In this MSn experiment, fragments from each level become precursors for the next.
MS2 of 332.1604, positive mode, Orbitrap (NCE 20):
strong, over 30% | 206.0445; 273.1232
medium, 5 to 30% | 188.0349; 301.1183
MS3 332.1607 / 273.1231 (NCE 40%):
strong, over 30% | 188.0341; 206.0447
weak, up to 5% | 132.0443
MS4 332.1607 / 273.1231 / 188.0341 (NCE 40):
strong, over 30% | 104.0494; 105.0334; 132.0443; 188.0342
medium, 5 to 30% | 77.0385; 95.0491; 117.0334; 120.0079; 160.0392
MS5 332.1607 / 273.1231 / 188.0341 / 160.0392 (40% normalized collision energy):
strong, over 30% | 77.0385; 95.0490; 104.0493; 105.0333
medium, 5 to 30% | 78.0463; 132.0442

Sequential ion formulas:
C17H22N3O4+, minus C2H5NO gives C15H17N2O3+, minus C5H11N gives C10H6NO3+, minus CO gives C9H6NO2+
adduct: [M+H]+
formula: C17H21N3O4
smiles: CNC(=O)C(CC(C)C)NC(=O)c1ccc(-c2ccco2)[nH]c1=O
